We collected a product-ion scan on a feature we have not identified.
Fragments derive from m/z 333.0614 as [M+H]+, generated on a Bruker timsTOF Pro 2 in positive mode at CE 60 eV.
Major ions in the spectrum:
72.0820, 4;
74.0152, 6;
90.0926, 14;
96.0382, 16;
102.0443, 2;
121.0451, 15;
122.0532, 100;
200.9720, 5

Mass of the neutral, [M+H]+ basis: 333.0614 - 1.0073 = 332.0541 Da
The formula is C13H18BrFN2O2 (+1.7 ppm, RDBE 5).
Here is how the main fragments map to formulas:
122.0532 C8H7F+, loss of C5H12BrN2O2
121.0451 C8H6F+, loss of C5H13BrN2O2
96.0382 C6H5F+, loss of C7H14BrN2O2
90.0926 C4H12NO+, loss of C9H7BrFNO
74.0152 C6H2+, loss of C7H17BrFN2O2
Candidate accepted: CCC(CO)NC(=O)NCCc1ccc(F)c(Br)c1, C13H18BrFN2O2.
